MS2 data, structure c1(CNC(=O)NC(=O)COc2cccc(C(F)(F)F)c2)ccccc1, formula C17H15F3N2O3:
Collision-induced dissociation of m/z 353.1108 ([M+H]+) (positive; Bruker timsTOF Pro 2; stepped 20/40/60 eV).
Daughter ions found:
220.0584|0.12
175.0371|0.21
147.0419|0.03
145.0265|0.20
127.0356|0.06
91.0546|1.00
